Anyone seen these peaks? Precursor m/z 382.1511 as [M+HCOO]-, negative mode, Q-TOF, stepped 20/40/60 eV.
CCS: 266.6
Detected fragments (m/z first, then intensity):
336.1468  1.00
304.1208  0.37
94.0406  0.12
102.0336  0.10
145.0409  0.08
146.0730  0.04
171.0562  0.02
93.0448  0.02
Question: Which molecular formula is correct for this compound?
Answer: C18H19N5O2
Question: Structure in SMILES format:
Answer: c1ccc(C(=O)NCC2CC(OC)CN2c2ccncn2)cc1C#N
